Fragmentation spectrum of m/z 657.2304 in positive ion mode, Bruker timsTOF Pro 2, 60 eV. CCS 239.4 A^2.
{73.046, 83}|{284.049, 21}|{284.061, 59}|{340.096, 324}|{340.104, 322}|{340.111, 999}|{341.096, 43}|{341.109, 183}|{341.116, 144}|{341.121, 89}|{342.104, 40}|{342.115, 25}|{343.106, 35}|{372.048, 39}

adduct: [2M+Na]+
neutral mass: 317.1198
formula: C16H19N3O2S
groups: amide; lactam; nitrile; thioether; benzene ring
smiles: CCN1CC(C(=O)Nc2ccccc2SCCC#N)CC1=O
